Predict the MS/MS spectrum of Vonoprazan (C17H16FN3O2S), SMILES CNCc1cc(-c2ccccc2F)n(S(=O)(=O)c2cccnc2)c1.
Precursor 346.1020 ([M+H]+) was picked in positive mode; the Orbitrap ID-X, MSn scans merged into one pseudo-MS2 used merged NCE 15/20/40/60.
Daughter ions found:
#M/Z;Intensity (%);assignment
78.0336;50;C5H4N+
96.0441;14;
120.0369;8;
146.0525;54;
172.0558;24;C11H7FN+
173.0635;96;
251.0977;6;
315.0597;100;C16H12FN2O2S+
